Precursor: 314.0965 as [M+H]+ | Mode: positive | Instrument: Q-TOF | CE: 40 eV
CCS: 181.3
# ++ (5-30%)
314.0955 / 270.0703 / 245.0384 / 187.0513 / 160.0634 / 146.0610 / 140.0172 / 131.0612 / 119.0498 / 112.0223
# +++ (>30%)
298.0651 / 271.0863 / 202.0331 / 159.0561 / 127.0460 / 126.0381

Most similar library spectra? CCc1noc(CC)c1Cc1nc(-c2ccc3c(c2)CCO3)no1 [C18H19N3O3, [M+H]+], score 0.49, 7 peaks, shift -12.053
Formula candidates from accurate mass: C16H15N3O2S (+2.3 ppm), C14H17FNO4P (+4.2 ppm), C12H21ClFNO3S (-7.2 ppm), C9H15F3N5O2P (-7.4 ppm), C10H17ClF5NO2 (+7.7 ppm); 52 CHNOPSFCl formulas within 10 ppm
Neutral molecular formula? C16H15N3O2S
Label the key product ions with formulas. 298.0651 C15H12N3O2S+; 160.0634 C9H8N2O+; 159.0561 C9H7N2O+; 127.0460 C6H9NS+; 126.0381 C6H8NS+
Please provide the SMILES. CC(C)c1ncc(-c2nc(-c3ccc4c(c3)CCO4)no2)s1
